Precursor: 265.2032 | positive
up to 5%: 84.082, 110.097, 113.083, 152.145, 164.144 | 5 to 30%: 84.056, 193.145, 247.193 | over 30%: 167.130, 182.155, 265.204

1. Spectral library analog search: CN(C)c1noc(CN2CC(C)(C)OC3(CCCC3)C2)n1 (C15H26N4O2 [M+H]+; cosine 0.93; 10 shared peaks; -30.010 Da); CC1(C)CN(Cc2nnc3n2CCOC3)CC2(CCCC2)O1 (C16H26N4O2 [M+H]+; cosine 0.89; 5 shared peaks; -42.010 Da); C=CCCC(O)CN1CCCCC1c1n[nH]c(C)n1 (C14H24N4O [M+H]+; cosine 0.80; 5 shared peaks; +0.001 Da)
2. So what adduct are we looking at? [M+H]+
3. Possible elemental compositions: C11H25FN4O2 (-0.9 ppm), C12H29N2O2P (-2.8 ppm), C14H24N4O (+3.5 ppm), C13H29ClN2O (-3.5 ppm), C7H21FN10 (+9.3 ppm); 7 CHNOPSFCl formulas within 10 ppm
4. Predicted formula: C14H24N4O
5. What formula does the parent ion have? C14H25N4O+
6. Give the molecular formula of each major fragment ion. 247.193 C14H23N4+, 193.145 C10H17N4+, 182.155 C11H20NO+, 167.130 C8H15N4+, 110.097 C7H12N+, 84.082 C5H10N+, 84.056 C3H6N3+
7. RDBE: 5
8. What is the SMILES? Cn1ncnc1CN1CC(C)(C)OC2(CCCC2)C1
9. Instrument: Bruker timsTOF Pro 2
10. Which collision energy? 20 eV
